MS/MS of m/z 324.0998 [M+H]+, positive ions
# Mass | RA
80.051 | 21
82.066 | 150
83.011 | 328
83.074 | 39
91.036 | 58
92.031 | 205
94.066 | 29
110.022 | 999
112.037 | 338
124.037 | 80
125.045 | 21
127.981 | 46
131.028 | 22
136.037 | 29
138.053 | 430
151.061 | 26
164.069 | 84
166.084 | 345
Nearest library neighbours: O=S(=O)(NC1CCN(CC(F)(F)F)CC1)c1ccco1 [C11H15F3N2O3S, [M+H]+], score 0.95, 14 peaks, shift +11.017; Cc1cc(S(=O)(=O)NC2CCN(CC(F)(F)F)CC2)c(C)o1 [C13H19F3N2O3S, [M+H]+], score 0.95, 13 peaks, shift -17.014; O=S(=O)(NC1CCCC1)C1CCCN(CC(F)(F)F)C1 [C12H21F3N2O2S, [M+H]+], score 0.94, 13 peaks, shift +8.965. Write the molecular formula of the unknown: C12H16F3N3O2S. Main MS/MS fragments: 166.084 C7H11F3N+; 138.053 C5H7F3N+; 112.037 C3H5F3N+; 110.022 C3H3F3N+; 83.011 C2H2F3+. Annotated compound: N-methyl-2-oxo-N-[1-(2,2,2-trifluoroethyl)piperidin-4-yl]-2,3-dihydro-1,3-thiazole-4-carboxamide. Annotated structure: CN(C(=O)c1csc(=O)[nH]1)C1CCN(CC(F)(F)F)CC1. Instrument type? Bruker timsTOF Pro 2. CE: 60 eV. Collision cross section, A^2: 168.9.
